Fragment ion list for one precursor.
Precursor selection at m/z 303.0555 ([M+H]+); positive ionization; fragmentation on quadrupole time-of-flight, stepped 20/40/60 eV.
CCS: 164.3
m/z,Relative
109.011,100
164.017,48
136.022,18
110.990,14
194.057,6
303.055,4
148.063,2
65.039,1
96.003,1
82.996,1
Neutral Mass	302.0474
Fragments	164.017 C8H6NOS+, 136.022 C7H6NS+
Formula	C13H10N4O3S
Groups	aniline nitrogen; nitro; pyridine; thiophene
Smiles	O=[N+]([O-])c1cccnc1NCc1coc(-c2cccs2)n1
